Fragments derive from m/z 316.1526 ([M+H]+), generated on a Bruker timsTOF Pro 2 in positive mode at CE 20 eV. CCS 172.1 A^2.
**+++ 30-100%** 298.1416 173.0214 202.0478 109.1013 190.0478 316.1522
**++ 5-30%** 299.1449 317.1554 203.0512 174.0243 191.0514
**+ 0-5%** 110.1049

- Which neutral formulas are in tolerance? C8H23Cl2N9 (-0.1 ppm), C11H26NO7P (+2.0 ppm), C16H20F3NO2 (+2.3 ppm), C10H25N3O6S (-3.4 ppm), C16H23F2NOS (-4.8 ppm); 38 CHNOPSFCl formulas within 10 ppm
- Which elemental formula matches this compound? C16H20F3NO2
- Fragment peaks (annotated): 298.1416 C16H19F3NO+, 202.0478 C9H7F3NO+, 173.0214 C8H4F3O+
- Identify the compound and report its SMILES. C1C(CO)CCCC1CNC(=O)c1cccc(C(F)F)c1F
